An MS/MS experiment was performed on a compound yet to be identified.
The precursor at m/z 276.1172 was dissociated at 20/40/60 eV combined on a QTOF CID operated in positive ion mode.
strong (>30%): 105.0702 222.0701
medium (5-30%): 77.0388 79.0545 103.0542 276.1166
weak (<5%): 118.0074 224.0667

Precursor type [M+H]+; M(neutral) = 276.1172 - 1.0073 = 275.1099 Da.
Mass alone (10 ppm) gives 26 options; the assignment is C14H17N3OS, error +2.5 ppm, RDBE 8.
Fragment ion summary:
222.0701 C10H12N3OS+, loss of C4H6
105.0702 C8H9+, loss of C6H9N3OS
103.0542 C8H7+, loss of C6H11N3OS
79.0545 C6H7+, loss of C8H11N3OS
77.0388 C6H5+, loss of C8H13N3OS; phenyl
The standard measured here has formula C14H17N3OS and structure CC=CCSc1n[nH]c(=O)n1CCc1ccccc1.
